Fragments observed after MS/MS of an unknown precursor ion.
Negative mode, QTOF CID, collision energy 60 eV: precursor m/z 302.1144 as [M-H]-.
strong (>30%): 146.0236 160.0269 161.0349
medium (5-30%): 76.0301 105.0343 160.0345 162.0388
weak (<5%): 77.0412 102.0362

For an [M-H]- ion, the uncharged species has mass 302.1144 + 1.0073 = 303.1217 Da.
Of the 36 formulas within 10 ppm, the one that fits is C15H17N3O4 (-0.8 ppm, RDBE 9).
Top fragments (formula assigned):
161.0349 C8H5N2O2-, loss of C7H11NO2
160.0269 C8H4N2O2-, loss of C7H12NO2
146.0236 C8H4NO2-, loss of C7H12N2O2
Annotation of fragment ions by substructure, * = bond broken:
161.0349 *n1[nH]c(=O)c2ccccc2c1=O
160.0269 *n1[nH]c(=O)c2ccccc2c1=O
Best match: O=C(Cn1[nH]c(=O)c2ccccc2c1=O)NCC1CCOC1 [C15H17N3O4]
